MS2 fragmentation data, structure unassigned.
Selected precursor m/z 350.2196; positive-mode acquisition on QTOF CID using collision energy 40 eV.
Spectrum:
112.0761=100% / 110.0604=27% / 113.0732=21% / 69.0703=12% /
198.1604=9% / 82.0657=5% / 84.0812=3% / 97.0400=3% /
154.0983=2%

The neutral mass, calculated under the [M+H]+ assumption, is 350.2196 - 1.0073 = 349.2123 Da.
Accurate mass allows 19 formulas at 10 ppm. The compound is C17H27N5O3 (+2.7 ppm, 7 rings plus double bonds).
What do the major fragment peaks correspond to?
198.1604 C10H20N3O+, loss of C7H8N2O2
112.0761 C6H10NO+, loss of C11H18N4O2
110.0604 C6H8NO+, loss of C11H20N4O2
82.0657 C5H8N+, loss of C12H20N4O3
69.0703 C5H9+, loss of C12H19N5O3
Pieces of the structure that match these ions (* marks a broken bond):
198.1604 *N1CCN(C(=O)N2CCCCC2)CC1
112.0761 *C(=O)N1CCCCC1
110.0604 *Cc1cnc(CC)o1
82.0657 *N1CCCCC1
Answer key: N-[(2-ethyl-1,3-oxazol-5-yl)methyl]-4-(piperidine-1-carbonyl)piperazine-1-carboxamide (C17H27N5O3); SMILES CCc1ncc(CNC(=O)N2CCN(C(=O)N3CCCCC3)CC2)o1
